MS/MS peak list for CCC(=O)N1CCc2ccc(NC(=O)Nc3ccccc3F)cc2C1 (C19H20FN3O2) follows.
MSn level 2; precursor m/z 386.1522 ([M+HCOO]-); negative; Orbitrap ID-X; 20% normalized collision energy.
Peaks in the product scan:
110.041 / 1.00 = C6H5FN-
144.069 / 0.02 = C9H8N2-
203.119 / 0.53 = C12H15N2O-
229.098 / 0.38 = C13H13N2O2-
340.147 / 0.59 = C19H19FN3O2-
